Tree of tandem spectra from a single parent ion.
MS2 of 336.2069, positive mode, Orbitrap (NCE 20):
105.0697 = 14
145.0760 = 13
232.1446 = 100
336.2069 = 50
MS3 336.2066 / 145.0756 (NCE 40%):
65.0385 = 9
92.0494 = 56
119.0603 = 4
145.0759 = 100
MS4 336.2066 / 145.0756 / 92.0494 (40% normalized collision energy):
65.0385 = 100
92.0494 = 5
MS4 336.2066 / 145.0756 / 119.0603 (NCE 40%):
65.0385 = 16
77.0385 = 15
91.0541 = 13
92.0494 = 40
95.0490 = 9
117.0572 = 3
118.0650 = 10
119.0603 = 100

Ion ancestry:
C21H26N3O+, minus C12H17NO gives C9H9N2+, minus C3H3N gives C6H6N+
C21H26N3O+, minus C12H17NO gives C9H9N2+, minus C2H2 gives C7H7N2+
Question: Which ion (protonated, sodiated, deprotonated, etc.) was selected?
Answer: [M+H]+
Question: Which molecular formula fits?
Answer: C21H25N3O
Question: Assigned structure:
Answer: CC(C)C(=O)NCCc1nc2ccccc2n1C(C)c1ccccc1
